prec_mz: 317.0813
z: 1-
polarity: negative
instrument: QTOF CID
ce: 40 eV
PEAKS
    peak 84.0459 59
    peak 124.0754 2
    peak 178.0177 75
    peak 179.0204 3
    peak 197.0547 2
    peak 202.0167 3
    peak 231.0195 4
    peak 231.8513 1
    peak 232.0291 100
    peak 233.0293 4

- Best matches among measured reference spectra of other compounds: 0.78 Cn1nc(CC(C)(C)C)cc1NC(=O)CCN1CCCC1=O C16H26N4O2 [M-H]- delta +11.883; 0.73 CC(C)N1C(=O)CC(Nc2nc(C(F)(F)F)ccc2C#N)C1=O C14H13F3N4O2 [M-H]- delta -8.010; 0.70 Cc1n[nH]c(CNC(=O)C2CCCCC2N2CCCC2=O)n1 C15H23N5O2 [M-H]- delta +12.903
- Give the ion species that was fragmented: [M-H]-
- Monoisotopic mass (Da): 318.0884
- Elemental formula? C15H15ClN4O2
- Annotated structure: O=C(CCN1CCCC1=O)Nc1ccc2cc(Cl)cnc2n1
